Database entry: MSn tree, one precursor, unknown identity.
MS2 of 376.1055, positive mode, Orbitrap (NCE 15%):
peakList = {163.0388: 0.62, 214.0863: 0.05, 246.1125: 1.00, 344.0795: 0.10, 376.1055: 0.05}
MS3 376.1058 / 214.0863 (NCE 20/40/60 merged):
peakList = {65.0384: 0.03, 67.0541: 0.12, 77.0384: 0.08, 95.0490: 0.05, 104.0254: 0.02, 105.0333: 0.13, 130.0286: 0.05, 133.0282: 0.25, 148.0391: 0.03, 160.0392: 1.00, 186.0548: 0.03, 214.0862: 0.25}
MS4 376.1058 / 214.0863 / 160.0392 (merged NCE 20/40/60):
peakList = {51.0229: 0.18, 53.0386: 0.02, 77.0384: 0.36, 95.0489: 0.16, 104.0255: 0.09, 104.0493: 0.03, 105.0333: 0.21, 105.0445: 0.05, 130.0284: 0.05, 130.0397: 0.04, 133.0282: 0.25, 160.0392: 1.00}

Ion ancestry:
C18H19ClN3O4+, minus C5H7ClN2O2 gives C13H12NO2+, minus C4H6 gives C9H6NO2+
ADDUCT: [M+H]+
FORMULA: C18H18ClN3O4
SMILES: COC(=O)c1ccccc1C(=O)N1CCCC(Oc2ncc(Cl)cn2)C1
